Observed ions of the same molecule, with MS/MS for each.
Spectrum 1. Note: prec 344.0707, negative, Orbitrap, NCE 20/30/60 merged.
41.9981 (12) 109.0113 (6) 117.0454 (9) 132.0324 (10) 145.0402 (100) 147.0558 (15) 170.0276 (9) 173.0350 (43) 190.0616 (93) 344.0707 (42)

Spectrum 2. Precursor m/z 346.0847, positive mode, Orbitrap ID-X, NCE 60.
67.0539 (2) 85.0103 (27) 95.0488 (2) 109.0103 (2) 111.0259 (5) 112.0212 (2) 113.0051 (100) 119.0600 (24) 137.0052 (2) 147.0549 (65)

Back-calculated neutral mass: 345.0780 from 344.0707 as [M-H]-; 345.0774 from 346.0847 as [M+H]+.
- Determine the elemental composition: C16H15N3O4S
- Which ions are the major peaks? from the [M-H]- precursor, 190.0616 C9H8N3O2-; 173.0350 C9H5N2O2-; 147.0558 C8H7N2O-; 145.0402 C8H5N2O-; 41.9981 CNO-
- SMILES: O=C(O)CC(NC(=O)Cn1c(=O)[nH]c2ccccc21)c1cccs1
